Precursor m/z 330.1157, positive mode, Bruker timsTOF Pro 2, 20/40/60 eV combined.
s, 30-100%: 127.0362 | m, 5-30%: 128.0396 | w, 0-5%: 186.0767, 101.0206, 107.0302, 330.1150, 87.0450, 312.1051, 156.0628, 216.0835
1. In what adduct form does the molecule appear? [M+H]+
2. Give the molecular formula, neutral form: C15H17F2NO5
3. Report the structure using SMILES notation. O=C(O)CCN(Cc1ccc(F)c(F)c1)C(=O)C1COCCO1
